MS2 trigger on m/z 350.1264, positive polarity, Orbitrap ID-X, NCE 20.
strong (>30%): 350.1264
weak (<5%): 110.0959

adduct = [M+H]+
formula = C17H20ClN3O3
class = Benzoxazines / Benzoxazinones
groups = amide; lactam; tertiary amine; benzene ring; piperidine; aryl chloride
name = Azasetron
smiles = CN1C(=O)COc2c(C(=O)NC3CN4CCC3CC4)cc(Cl)cc21
